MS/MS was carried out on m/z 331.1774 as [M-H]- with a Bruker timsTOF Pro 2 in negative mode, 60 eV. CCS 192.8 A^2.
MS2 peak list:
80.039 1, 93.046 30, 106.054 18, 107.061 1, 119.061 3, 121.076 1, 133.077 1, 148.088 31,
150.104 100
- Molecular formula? C17H24N4O3
- What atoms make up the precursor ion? C17H23N4O3-
- Structure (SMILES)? COCC(NC(=O)N1CCC(c2c[nH]cn2)CC1)c1ccc(C)o1
